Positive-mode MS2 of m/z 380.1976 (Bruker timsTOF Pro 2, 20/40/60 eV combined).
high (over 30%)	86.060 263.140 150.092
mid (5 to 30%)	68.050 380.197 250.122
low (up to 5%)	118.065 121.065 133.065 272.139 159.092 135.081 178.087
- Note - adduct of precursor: [M+H]+
- Mass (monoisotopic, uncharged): 379.1896
- Which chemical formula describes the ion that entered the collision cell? C22H26N3O3+
- Propose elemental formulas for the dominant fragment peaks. 263.140 C14H19N2O3+, 250.122 C17H16NO+, 150.092 C9H12NO+, 86.060 C4H8NO+, 68.050 C4H6N+
- Write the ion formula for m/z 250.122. C17H16NO+
- How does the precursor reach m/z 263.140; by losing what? C8H7N
- So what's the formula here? C22H25N3O3
- rdbe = 12
- Which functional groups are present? amide; alcohol; methoxy; secondary amine; benzene ring; indole; pyrrolidine
- Structure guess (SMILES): COc1ccc(C(CNC(=O)C2CC(O)CN2)c2c[nH]c3ccccc23)cc1
